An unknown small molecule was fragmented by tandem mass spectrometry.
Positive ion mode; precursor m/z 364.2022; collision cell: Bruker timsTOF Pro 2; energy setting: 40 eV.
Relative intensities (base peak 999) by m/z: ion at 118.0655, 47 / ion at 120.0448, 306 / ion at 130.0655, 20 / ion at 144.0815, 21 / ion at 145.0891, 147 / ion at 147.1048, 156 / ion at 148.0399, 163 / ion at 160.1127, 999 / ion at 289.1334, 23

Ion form [M+H]+; neutral M computed as 364.2022 - 1.0073 = 363.1949.
Candidates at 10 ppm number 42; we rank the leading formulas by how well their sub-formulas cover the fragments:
C22H25N3O2 +0.7 ppm, 99%
C19H26FN3O3 -2.5 ppm, 99%
C20H30NO3P -3.9 ppm, 99%
C21H30ClNO2 -4.4 ppm, 99%
Parsimony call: C22H25N3O2 (+0.7 ppm, RDBE 12) beats C19H26FN3O3, which covers the fragments equally but needs more heteroatom kinds.
The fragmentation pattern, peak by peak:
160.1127 C11H14N+, loss of C11H12N2O2
148.0399 C8H6NO2+, loss of C14H20N2
147.1048 C10H13N+, loss of C12H13N2O2
145.0891 C10H11N+, loss of C12H15N2O2
120.0448 C7H6NO+, loss of C15H20N2O
Fragments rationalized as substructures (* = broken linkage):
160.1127 *CNc1cccc2c1CCCC2
148.0399 *C(=O)Nc1ccccc1C(*)=O
147.1048 *Nc1cccc2c1CCCC2
145.0891 *Nc1cccc2c1CCCC2
Answer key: N-cyclopropyl-2-{2-[(5,6,7,8-tetrahydronaphthalen-1-yl)amino]acetamido}benzamide (C22H25N3O2); SMILES O=C(CNc1cccc2c1CCCC2)Nc1ccccc1C(=O)NC1CC1
